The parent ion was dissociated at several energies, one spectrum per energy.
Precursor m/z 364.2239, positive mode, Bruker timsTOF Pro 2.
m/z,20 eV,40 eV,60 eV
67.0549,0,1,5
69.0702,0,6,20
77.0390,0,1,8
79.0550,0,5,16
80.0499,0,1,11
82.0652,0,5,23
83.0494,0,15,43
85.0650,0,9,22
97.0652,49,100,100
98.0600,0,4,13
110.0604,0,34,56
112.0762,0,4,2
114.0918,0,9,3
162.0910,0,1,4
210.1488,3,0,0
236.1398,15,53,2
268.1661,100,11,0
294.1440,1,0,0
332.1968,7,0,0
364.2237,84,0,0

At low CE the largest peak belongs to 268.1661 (C13H22N3O3+); by high CE, 97.0652 (C6H9O+) is largest.
{"adduct": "[M+H]+", "fragments": "268.1661 C13H22N3O3+; 236.1398 C12H18N3O2+; 110.0604 C6H8NO+; 98.0600 C5H8NO+; 97.0652 C6H9O+; 85.0650 C5H9O+; 83.0494 C5H7O+; 82.0652 C5H8N+", "formula": "C19H29N3O4", "smiles": "COC1(c2nc(C3CCOCC3)no2)CCN(C(=O)C2CC2(C)C)CC1"}
